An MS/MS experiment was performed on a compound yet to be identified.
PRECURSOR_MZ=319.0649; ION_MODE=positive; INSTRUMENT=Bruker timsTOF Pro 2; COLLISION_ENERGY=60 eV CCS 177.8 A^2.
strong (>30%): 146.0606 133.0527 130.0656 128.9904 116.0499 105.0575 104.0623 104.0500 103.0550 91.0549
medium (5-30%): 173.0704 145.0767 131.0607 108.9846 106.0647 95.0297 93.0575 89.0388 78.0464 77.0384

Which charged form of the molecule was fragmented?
[M+H]+
So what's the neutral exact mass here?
318.0571
Formula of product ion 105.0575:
C7H7N+
Name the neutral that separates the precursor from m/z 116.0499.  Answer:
C8H7ClFNO2
Chemical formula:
C16H12ClFN2O2
RDBE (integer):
11
What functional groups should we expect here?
amide, nitrile, benzene ring, aryl fluoride, aryl chloride
Proposed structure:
c1cc(NC(=O)COc2ccc(F)cc2Cl)ccc1CC#N
Record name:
2-(2-chloro-4-fluorophenoxy)-N-[4-(cyanomethyl)phenyl]acetamide
